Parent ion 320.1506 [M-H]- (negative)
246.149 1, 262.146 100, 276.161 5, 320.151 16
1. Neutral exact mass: 321.1576
2. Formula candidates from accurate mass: C17H23NO5 (+0.8 ppm), C18H27NS2 (-1.9 ppm), C8H22F3N7OS (+6.3 ppm), C16H24N3O2P (-8.5 ppm); 28 CHNOPSFCl formulas within 10 ppm
3. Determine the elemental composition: C17H23NO5
4. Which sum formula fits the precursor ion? C17H22NO5-
5. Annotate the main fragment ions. 276.161 C16H22NO3-, 262.146 C15H20NO3-
6. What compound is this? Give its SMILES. Cc1cc(OCC(=O)O)ccc1NC(=O)C(C)C1CCOCC1
7. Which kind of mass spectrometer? Bruker timsTOF Pro 2
8. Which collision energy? 20 eV
9. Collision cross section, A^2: 181.8
